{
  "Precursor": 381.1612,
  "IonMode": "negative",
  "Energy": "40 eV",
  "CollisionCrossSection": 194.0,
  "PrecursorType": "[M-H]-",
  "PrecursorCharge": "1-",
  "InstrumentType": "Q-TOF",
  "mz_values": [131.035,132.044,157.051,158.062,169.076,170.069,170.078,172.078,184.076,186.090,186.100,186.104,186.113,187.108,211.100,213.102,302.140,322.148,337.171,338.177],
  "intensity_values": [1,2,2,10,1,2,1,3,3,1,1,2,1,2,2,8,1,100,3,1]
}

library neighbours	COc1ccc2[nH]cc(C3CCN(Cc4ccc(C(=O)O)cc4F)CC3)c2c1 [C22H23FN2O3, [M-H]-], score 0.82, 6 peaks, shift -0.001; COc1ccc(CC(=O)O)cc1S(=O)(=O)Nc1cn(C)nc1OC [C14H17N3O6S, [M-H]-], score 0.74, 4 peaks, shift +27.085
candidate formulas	C18H32Cl2O4 (+1.9 ppm), C22H23FN2O3 (-2.1 ppm), C22H26ClF3 (+2.5 ppm), C12H24ClF5N6 (+3.6 ppm), C22H26N2O2S (-7.9 ppm); 89 CHNOPSFCl formulas within 10 ppm
formula	C22H23FN2O3
fragments	213.102 C13H13N2O-; 184.076 C12H10NO-
groups	carboxylic acid, methoxy, tertiary amine, benzene ring, indole, piperidine, aryl fluoride
smiles	COc1ccc2[nH]cc(C3CCN(C(C(=O)O)c4ccc(F)cc4)CC3)c2c1
